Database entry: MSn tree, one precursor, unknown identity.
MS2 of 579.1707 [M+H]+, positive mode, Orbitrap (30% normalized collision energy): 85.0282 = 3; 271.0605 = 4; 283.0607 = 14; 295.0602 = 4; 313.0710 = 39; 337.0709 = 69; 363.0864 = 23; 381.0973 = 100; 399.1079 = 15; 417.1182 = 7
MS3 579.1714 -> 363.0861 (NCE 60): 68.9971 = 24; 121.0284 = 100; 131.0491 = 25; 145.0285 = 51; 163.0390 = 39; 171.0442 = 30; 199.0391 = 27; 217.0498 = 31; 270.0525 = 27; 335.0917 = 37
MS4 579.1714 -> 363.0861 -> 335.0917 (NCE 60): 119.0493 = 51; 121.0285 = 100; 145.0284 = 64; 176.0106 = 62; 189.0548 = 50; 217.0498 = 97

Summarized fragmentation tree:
C27H31O14+ -(C6H16O8)-> C21H15O6+ -(CO)-> C20H15O5+
Formula: C27H30O14
Smiles: C1(O)C(c2c(OC3OC(C)C(O)C(O)C3O)cc(O)c3c(=O)cc(-c4ccc(O)cc4)oc23)OC(CO)C(O)C1O
